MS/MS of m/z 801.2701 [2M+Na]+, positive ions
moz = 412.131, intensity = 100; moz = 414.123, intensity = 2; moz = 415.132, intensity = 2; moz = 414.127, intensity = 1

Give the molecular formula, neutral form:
C19H23N3O4S
Parent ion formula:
C38H46N6NaO8S2+
Which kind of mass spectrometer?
Bruker timsTOF Pro 2
Energy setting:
20 eV
Collision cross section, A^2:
274.7
